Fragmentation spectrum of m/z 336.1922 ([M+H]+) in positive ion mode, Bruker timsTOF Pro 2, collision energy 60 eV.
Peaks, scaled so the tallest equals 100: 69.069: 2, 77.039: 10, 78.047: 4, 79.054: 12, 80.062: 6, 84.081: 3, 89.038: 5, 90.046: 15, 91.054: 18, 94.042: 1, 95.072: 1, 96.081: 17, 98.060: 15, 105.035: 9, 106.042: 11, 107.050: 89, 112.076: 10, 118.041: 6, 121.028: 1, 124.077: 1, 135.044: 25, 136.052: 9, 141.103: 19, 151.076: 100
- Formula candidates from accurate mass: C10H25N9O2S (-0.8 ppm), C17H25N3O4 (+1.2 ppm), C20H24F3N (-3.5 ppm), C14H29N3O4S (-8.8 ppm); 27 CHNOPSFCl formulas within 10 ppm
- Elemental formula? C17H25N3O4
- MS2 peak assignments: 151.076 C9H11O2+; 141.103 C7H13N2O+; 135.044 C8H7O2+; 107.050 C7H7O+; 98.060 C5H8NO+; 96.081 C6H10N+; 91.054 C7H7+; 90.046 C7H6+
- Substructures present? amide; methoxy; tertiary amine; benzene ring; piperidine
- In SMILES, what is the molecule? C1(C(N)=O)CCN(CC(=O)NCc2ccc(OC)c(OC)c2)CC1
- What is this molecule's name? 1-({[(3,4-dimethoxyphenyl)methyl]carbamoyl}methyl)piperidine-4-carboxamide
